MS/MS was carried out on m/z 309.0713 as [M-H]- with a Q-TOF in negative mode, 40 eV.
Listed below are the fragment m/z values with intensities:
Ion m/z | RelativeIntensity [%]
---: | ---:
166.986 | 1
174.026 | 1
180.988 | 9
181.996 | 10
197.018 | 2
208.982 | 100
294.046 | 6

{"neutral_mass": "310.0787", "precursor_ion": "C14H14FN2O3S-", "fragments": "208.982 C8H2FN2O2S-, 181.996 C7H3FN2OS-, 180.988 C7H2FN2OS-", "formula": "C14H15FN2O3S", "rdbe": "8", "groups": "amide, methoxy, benzene ring, thiazole, aryl fluoride", "smiles": "COc1cc(F)cc2sc(NC(=O)C3CCCCO3)nc12"}
